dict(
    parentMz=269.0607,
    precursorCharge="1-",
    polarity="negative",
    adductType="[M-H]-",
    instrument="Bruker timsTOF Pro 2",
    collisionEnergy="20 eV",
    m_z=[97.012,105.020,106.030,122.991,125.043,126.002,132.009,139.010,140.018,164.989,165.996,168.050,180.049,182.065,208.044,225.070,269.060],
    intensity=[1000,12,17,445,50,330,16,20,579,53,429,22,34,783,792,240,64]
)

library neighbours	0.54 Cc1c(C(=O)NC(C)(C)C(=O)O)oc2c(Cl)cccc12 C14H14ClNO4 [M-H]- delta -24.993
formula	C11H14N2O4S
fragments	208.044 C10H10NO2S-, 182.065 C9H12NOS-, 97.012 C5H5S-
smiles	CCCN(CC(=O)O)C(=O)c1ccc(C(N)=O)s1
